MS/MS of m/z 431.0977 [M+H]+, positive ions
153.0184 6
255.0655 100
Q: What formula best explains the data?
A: C21H18O10
Q: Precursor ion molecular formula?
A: C21H19O10+
Q: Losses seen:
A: C6H8O6 (an anhydro-hexuronic acid) to 255.0655
Q: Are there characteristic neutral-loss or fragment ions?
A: 153.0184 = flavonoid A-ring RDA ion (1,3A+)
Q: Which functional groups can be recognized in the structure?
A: carboxylic acid, phenol, alcohol, glycoside, benzene ring
Q: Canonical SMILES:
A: O=C(O)C1OC(Oc2cc(O)c3c(=O)cc(-c4ccccc4)oc3c2)C(O)C(O)C1O
Q: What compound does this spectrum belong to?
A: Chrysin 7-glucuronide
Q: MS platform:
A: Orbitrap ID-X
Q: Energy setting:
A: NCE 60
